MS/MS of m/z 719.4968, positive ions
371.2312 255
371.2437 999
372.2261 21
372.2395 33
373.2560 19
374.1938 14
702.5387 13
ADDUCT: [2M+Na]+
FORMULA: C19H32N4O2
PRECURSOR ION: C38H64N8NaO4+
INSTRUMENT: Bruker timsTOF Pro 2
COLLISION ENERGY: 20/40/60 eV combined
